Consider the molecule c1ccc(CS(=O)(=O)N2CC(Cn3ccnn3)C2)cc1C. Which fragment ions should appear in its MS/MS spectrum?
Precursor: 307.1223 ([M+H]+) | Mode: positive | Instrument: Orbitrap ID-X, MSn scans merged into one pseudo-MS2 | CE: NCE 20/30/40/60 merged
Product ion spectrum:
51.0229 22
53.0385 5
65.0385 4
77.0385 23
79.0542 20
95.0491 19
103.0543 10
105.0698 100
134.0961 2
243.1605 11
307.1225 12
